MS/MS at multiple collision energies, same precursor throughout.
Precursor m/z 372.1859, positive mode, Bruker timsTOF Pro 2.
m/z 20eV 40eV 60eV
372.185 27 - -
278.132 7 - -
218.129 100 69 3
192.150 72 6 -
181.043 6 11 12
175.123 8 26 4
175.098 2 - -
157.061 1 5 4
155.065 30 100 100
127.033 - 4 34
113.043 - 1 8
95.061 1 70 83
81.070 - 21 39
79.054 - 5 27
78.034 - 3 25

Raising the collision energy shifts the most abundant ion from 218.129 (C12H16N3O+) to 155.065 (C7H11N2S+).
Q: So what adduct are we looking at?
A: [M+H]+
Q: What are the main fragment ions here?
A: 218.129 C12H16N3O+; 192.150 C11H18N3+; 181.043 C8H9N2OS+; 175.123 C11H15N2+; 155.065 C7H11N2S+; 127.033 C5H7N2S+; 95.061 C5H7N2+; 81.070 C6H9+
Q: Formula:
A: C19H25N5OS
Q: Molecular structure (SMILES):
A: O=C(Nc1nc2c(s1)CCCC2)NC1CCC(Nc2ccccn2)CC1
